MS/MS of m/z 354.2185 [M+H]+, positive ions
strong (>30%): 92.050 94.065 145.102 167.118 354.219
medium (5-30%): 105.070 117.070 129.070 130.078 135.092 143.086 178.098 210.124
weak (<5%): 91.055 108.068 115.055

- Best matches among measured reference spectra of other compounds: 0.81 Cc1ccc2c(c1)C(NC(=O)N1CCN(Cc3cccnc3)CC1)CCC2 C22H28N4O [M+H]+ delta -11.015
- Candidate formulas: C15H33Cl2N5 (-0.2 ppm), C21H27N3O2 (+2.5 ppm), C14H24FN9O (+6.9 ppm), C18H31N3O2S (-7.0 ppm), C11H31N9S2 (-8.9 ppm); 30 CHNOPSFCl formulas within 10 ppm
- Formula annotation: C21H27N3O2
- SMILES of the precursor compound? COCCN(Cc1cccnc1)C(=O)NC1CCCc2ccc(C)cc21
- Instrument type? Bruker timsTOF Pro 2
- Energy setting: 20/40/60 eV combined
- Collision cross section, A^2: 185.4
